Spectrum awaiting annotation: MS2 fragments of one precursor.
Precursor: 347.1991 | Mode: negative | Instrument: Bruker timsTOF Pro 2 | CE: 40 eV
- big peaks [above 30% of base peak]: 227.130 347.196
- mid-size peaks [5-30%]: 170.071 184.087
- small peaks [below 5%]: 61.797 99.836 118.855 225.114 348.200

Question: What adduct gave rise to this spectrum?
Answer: [M-H]-
Question: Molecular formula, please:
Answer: C20H24N6
Question: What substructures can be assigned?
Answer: tertiary amine, benzene ring, piperidine, pyrazole
Question: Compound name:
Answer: 4-(3-phenyl-1H-1,2,4-triazol-5-yl)-1-({4H,5H,6H-pyrrolo[1,2-b]pyrazol-3-yl}methyl)piperidine
Question: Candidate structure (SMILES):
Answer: c1ccc(-c2n[nH]c(C3CCN(Cc4cnn5c4CCC5)CC3)n2)cc1
